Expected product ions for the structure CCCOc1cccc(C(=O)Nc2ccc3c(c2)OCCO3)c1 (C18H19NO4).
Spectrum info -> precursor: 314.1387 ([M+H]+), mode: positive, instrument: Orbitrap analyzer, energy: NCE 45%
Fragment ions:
{95.0487, 18} <C6H7O+>, {111.0436, 3}, {121.0280, 30} <C7H5O2+>, {150.0545, 32} <C8H8NO2+>, {153.0905, 8}, {163.0749, 100} <C10H11O2+>, {178.0495, 3} <C9H8NO3+>, {314.1386, 4} <C18H20NO4+>
